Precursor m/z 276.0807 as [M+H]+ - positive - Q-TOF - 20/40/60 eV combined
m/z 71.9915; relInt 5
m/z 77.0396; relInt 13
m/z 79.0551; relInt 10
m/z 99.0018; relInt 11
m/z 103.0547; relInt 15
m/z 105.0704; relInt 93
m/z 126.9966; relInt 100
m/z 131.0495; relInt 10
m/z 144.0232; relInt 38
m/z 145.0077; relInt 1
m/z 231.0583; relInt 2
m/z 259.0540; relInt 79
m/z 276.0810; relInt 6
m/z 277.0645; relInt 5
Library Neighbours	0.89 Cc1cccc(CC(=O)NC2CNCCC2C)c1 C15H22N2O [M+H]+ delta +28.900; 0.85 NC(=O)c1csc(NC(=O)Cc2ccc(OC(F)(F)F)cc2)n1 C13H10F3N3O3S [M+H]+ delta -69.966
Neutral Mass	275.0728
Candidate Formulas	C13H13N3O2S (+2.1 ppm), C10H11F2N3O4 (+6.0 ppm), C9H19ClFNO3S (-8.7 ppm); 33 CHNOPSFCl formulas within 10 ppm
Formula	C13H13N3O2S
Fragments	259.0540 C13H11N2O2S+, 144.0232 C4H6N3OS+, 126.9966 C4H3N2OS+, 105.0704 C8H9+, 103.0547 C8H7+
Neutral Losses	H3N (ammonia) to 259.0540
Diagnostic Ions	77.0396 = phenyl
Rdbe	9
Smiles	Cc1ccccc1CC(=O)Nc1nc(C(N)=O)cs1
